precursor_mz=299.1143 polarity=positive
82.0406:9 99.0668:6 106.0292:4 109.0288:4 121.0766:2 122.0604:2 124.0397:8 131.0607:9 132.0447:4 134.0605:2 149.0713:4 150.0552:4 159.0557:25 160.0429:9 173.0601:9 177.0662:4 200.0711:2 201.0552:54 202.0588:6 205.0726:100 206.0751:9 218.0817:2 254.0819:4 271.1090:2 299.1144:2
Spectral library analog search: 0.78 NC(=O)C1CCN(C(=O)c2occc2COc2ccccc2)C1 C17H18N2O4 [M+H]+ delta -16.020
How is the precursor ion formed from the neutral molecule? [M+H]+
Determine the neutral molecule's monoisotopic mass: 298.1066
Composition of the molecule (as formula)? C15H14N4O3
Annotated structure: c1(C(=O)NCc2c[nH]nn2)occc1COc1ccccc1
Instrument: Bruker timsTOF Pro 2
CE: 20 eV
Collision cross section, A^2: 171.4
